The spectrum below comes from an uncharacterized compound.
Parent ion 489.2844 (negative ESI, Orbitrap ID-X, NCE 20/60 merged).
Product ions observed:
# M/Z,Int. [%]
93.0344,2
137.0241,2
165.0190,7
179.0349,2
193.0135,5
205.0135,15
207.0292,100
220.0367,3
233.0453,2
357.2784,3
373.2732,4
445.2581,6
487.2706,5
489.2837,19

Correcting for [M-H]-, the parent compound comes out at 489.2844 + 1.0073 = 490.2917 Da.
5 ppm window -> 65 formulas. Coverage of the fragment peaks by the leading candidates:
C27H37F3N4O -0.6 ppm, 88%
C26H44F2O4S -2.4 ppm, 100%
C24H38N6O5 +2.7 ppm, 97%
C28H42O7 -2.8 ppm, 100%
C24H38F4N4O2 -2.9 ppm, 90%
Fragment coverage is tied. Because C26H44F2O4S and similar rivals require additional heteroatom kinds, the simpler C28H42O7 is chosen (-2.8 ppm; RDBE 8).
Assign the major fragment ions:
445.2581 C26H37O6-, loss of C2H4O
373.2732 C24H37O3-, loss of C4H4O4
220.0367 C11H8O5-, loss of C17H33O2
207.0292 C10H7O5-, loss of C18H34O2
205.0135 C10H5O5-, loss of C18H36O2
193.0135 C9H5O5-, loss of C19H36O2
165.0190 C8H5O4-, loss of C20H36O3
Answer: Macrocarpal J; C28H42O7; CC(C)CC(c1c(O)c(C=O)c(O)c(C=O)c1O)C1CCC(C)(O)C2CC(C(C)(C)O)CCC12C
In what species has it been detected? Eucalyptus globulus
